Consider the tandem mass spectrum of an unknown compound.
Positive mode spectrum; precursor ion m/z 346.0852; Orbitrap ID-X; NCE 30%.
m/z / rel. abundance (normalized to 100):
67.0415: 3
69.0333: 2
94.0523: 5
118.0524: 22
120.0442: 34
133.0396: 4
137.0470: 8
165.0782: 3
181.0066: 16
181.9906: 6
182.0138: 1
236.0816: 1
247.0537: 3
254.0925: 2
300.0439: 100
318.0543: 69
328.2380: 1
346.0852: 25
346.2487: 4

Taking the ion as [M+H]+, the neutral mass is 346.0852 - 1.0073 = 345.0779 Da.
5 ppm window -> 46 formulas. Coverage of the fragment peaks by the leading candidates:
C14H17F2N3OS2 -0.5 ppm, 87%
C16H15N3O4S -1.2 ppm, 99%
C14H9F2N7O2 -1.9 ppm, 91%
C15H13FN5O2P -3.4 ppm, 93%
The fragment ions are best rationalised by C16H15N3O4S (delta -1.2 ppm, RDBE 11).
Taking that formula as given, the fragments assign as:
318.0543 C14H12N3O4S+, loss of ethylene (C2H4)
300.0439 C14H10N3O3S+, loss of ethanol (C2H6O)
181.0066 C7H5N2O2S+, loss of C9H11NO2
120.0442 C7H6NO+, loss of C9H10N2O3S
118.0524 C7H6N2+, loss of C9H10NO4S
Suggested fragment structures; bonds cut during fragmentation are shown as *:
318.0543 *OC(=O)c1ccc(NS(=O)(=O)c2c[nH]c3ncccc23)cc1
300.0439 *C(=O)c1ccc(NS(=O)(=O)c2c[nH]c3ncccc23)cc1
181.0066 *S(=O)(=O)c1c[nH]c2ncccc12
120.0442 *Nc1ccc(C(*)=O)cc1
Our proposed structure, c1cc(NS(=O)(=O)c2c[nH]c3ncccc23)ccc1C(=O)OCC, matches the formula C16H15N3O4S.
